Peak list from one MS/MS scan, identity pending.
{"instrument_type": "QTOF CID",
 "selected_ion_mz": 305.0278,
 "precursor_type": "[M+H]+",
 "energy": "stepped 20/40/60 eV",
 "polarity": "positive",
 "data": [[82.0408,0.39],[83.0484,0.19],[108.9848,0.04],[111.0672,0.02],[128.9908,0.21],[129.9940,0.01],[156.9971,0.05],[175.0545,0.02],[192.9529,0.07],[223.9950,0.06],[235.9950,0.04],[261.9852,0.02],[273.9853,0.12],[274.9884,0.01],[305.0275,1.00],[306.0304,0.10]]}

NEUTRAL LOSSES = CH5N (methylamine) to 273.9853
FORMULA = C10H10ClFN4O2S
SMILES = O=S(=O)(c1cc(F)cc(Cl)c1)N(C)Cc1nnc[nH]1
